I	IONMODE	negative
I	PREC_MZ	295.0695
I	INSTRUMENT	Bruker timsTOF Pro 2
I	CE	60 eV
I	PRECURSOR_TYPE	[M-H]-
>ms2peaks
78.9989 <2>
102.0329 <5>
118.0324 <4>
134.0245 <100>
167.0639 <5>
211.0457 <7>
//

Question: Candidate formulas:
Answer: C14H11F3N2O2 (-1.6 ppm), C8H16ClF3N2O4 (+5.8 ppm), C12H10F6N2 (+6.6 ppm), C16H12N2O4 (-9.9 ppm); 52 CHNOPSFCl formulas within 10 ppm
Question: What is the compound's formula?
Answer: C14H11F3N2O2
Question: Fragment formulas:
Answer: 134.0245 C7H4NO2-
Question: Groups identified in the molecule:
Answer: amide, benzene ring, pyridine, trifluoromethyl
Question: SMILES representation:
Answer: O=C(Nc1ccccc1OCC(F)(F)F)c1ccncc1
